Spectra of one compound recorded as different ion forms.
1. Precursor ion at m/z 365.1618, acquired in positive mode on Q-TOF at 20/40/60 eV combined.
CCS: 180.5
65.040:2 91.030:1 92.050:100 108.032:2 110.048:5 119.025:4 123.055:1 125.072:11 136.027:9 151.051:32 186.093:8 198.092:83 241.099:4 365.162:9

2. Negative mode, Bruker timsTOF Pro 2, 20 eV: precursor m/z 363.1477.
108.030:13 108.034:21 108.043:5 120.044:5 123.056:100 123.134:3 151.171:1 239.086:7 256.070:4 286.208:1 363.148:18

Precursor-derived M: 364.1545 from 365.1618 as [M+H]+; 364.1550 from 363.1477 as [M-H]-.
FORMULA	C20H20N4O3
FRAGMENTS	from the [M-H]- precursor, 123.056 C6H7N2O-, 120.044 C7H6NO-, 108.034 C5H4N2O-
SMILES	COc1ccc(NC(=O)NCc2ccc(OCc3cccnc3)cc2)cn1
